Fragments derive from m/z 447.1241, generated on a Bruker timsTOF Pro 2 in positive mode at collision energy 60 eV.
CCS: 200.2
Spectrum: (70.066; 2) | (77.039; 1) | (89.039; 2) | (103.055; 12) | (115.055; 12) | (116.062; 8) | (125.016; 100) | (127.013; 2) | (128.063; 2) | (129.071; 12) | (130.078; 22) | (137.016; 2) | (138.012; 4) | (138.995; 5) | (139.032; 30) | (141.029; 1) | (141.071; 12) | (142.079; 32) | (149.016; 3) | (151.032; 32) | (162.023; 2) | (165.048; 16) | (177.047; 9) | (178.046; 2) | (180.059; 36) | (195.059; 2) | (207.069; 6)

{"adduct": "[M+H]+", "formula": "C23H24Cl2N2O3", "groups": "amide, lactam, benzene ring, aryl chloride", "name": "4-(2-chlorophenyl)-N-[1-(2-chlorophenyl)-2-oxopiperidin-3-yl]oxane-4-carboxamide", "smiles": "O=C1C(NC(=O)C2(c3ccccc3Cl)CCOCC2)CCCN1c1ccccc1Cl"}
